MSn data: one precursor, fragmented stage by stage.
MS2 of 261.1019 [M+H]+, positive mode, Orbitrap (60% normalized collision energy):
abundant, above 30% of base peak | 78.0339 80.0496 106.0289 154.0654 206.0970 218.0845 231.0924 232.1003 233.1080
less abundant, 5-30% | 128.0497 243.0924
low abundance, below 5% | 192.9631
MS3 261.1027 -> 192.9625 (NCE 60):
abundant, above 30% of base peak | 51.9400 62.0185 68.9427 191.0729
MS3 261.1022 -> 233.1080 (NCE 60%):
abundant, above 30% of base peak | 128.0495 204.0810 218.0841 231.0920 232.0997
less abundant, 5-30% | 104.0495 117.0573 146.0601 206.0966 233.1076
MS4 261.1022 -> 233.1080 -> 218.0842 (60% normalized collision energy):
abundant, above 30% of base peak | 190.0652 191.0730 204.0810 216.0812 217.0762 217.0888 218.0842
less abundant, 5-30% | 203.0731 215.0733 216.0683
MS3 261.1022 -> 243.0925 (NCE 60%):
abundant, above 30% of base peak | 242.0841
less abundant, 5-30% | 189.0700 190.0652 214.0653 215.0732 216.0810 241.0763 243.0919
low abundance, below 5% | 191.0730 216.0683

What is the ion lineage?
C17H13N2O+ -(CO)-> C16H13N2+ -(CH3)-> C15H10N2+
C17H13N2O+ -(H2O)-> C17H11N2+
Molecular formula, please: C17H12N2O. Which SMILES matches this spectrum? c1(C=CC(=O)c2ccncc2)ccc2ccccc2n1.
